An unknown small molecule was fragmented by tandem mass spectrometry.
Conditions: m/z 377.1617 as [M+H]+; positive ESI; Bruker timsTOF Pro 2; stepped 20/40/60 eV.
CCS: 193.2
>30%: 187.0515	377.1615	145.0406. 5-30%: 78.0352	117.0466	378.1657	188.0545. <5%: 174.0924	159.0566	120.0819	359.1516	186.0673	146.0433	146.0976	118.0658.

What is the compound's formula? C21H20N4O3
Which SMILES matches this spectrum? Cc1ccc(N2CCC(NC(=O)c3c(-c4ccccn4)noc3C)C2=O)cc1
